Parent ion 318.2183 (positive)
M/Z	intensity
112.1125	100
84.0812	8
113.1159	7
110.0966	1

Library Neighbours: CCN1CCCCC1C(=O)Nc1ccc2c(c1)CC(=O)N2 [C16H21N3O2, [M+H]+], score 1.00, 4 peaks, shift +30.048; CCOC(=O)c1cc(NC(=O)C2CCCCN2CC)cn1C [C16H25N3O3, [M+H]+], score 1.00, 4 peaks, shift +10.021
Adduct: [M+H]+
Formula: C18H27N3O2
Fragments: 112.1125 C7H14N+; 84.0812 C5H10N+
Diagnostic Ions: 84.0812 = tetrahydropyridinium (piperidine type)
Groups: amide, tertiary amine, benzene ring, piperidine
Smiles: CCN1CCCCC1C(=O)NCCc1cccc(C(=O)NC)c1
Instrument: Bruker timsTOF Pro 2
Collision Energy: 40 eV
Ccs: 172.1
